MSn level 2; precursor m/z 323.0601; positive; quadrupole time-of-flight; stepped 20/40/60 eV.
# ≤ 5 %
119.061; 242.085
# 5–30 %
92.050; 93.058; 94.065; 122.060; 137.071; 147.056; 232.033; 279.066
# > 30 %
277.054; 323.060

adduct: [M+H]+
fragments: 277.054 C14H11ClFN2O+; 147.056 C8H7N2O+; 93.058 C6H7N+
formula: C15H12ClFN2O3
rdbe: 10
groups: carboxylic acid, amide, benzene ring, pyridine, aryl fluoride, aryl chloride
smiles: Cc1ccc(C(=O)NC(C(=O)O)c2ccc(Cl)c(F)c2)cn1
